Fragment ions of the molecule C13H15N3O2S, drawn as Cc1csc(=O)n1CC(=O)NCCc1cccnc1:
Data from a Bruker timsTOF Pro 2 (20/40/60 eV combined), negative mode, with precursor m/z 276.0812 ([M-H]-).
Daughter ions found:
• (70.9954, 92)
• (92.0496, 33) = C6H6N-
• (94.0302, 471)
• (128.0175, 489) = C5H6NOS-
• (276.0815, 999) = C13H14N3O2S-
